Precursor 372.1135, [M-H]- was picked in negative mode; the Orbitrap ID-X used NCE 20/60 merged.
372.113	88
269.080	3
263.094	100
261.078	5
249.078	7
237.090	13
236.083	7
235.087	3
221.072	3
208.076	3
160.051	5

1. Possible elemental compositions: C17H19N5O3S (-0.2 ppm), C11H25Cl2N7OS (-2.8 ppm), C16H23NO7S (+3.4 ppm); 49 CHNOPSFCl formulas within 5 ppm
2. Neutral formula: C17H19N5O3S
3. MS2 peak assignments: 263.094 C15H11N4O-; 249.078 C14H9N4O-
4. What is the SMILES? n12[nH]c(-c3ccccc3)cc1nc1c(c2=O)CCN(S(=O)(=O)N(C)C)C1
5. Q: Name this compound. N~6~,N~6~-DIMETHYL-9-OXO-2-PHENYL-5,7,8,9-TETRAHYDROPYRAZOLO[1,5-A]PYRIDO[3,4-D]PYRIMIDINE-6(1H)-SULFONAMIDE
